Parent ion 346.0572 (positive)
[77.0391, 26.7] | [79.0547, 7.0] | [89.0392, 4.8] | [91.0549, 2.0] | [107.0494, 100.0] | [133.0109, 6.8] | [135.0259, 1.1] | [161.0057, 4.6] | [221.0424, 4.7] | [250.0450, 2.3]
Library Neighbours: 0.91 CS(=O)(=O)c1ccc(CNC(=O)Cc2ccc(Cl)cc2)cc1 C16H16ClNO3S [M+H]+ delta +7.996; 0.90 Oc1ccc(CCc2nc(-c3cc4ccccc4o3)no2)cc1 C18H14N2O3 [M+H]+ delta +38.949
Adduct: [M+H]+
Candidate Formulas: C17H15NO3S2 (+1.7 ppm), C10H18ClFN3O3PS (+5.9 ppm), C9H17ClF4NO4P (-6.0 ppm), C15H6F3N5O2 (+7.4 ppm); 104 CHNOPSFCl formulas within 10 ppm
Formula: C17H15NO3S2
Precursor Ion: C17H16NO3S2+
Groups: amide; sulfone; benzene ring; thiophene
Smiles: CS(=O)(=O)c1ccc(CNC(=O)c2csc3ccccc23)cc1
Instrument: Bruker timsTOF Pro 2
Collision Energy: 60 eV
Ccs: 187.3
